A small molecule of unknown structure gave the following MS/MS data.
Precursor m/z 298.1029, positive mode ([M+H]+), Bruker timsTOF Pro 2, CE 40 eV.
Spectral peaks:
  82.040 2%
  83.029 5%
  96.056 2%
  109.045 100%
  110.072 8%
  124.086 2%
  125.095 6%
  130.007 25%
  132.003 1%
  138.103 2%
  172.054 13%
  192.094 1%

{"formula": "C13H16FN3O2S", "groups": "aniline nitrogen; sulfonamide; benzene ring; pyrazole; aryl fluoride", "smiles": "CC(C)c1cc(NS(=O)(=O)Cc2cccc(F)c2)[nH]n1"}
